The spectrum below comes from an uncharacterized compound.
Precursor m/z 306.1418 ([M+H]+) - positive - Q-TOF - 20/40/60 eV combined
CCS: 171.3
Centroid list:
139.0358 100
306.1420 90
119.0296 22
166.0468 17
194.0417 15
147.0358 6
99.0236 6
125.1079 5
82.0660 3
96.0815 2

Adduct [M+H]+ -> M = 306.1418 - 1.0073 = 305.1345 Da
Entry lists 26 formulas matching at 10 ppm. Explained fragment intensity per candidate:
C11H23N5OS2 +0.4 ppm, 79%
C16H17F2N3O +1.8 ppm, 98%
C10H19N5O6 +3.2 ppm, 79%
C9H14F3N9 +6.9 ppm, 83%
Best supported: C16H17F2N3O, mass error +1.8 ppm, RDBE 9.
Candidate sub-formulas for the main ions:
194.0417 C10H6F2NO+, loss of C6H12N2
166.0468 C9H6F2N+, loss of C7H12N2O
125.1079 C7H13N2+, loss of C9H5F2NO
Suggested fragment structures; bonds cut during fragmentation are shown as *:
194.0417 *Cc1coc(-c2ccc(F)c(F)c2)n1
125.1079 *CN1CC2CCC(C1)N2
Taken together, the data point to Fc1ccc(-c2nc(CN3CC4CCC(C3)N4)co2)cc1F (C16H17F2N3O).
